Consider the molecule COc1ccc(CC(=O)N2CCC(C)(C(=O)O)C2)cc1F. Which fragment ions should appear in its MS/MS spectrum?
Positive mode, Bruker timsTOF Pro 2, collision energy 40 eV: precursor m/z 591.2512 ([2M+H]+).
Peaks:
[296.129, 100]  [130.087, 11]  [106.065, 2]  [84.081, 6]
Collision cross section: 228.1
